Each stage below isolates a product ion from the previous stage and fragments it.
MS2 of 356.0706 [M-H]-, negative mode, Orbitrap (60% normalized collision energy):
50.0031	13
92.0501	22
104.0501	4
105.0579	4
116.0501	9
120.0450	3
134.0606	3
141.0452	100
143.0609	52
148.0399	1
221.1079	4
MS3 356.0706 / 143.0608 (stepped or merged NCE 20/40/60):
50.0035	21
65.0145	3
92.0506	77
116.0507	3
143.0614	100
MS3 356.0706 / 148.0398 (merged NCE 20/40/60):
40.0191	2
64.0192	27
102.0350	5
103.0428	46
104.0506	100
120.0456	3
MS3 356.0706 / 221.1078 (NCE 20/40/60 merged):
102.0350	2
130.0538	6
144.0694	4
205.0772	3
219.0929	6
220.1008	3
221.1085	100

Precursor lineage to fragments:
C17H14N3O4S-, minus C8H7NO4S gives C9H7N2-
C17H14N3O4S-, minus C9H8N2O2S gives C8H6NO2-
formula	C17H15N3O4S
smiles	Cc1cc(NS(=O)(=O)c2cnn(-c3ccccc3)c2)cc(C(=O)O)c1
